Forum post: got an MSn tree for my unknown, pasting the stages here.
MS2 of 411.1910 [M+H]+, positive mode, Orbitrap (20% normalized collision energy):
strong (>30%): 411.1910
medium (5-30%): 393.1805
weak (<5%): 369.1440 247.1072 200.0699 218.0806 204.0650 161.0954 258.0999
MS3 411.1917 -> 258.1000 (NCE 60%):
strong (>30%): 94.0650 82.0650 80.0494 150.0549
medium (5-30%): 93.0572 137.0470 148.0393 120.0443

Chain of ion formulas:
C23H27N2O5+ -(C9H13O2)-> C14H14N2O3+
- Candidate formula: C23H26N2O5
- Suggested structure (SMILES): O1COc2cc(N3CC(CNC(=O)COc4ccc(C(C)C)cc4)CC3=O)ccc21
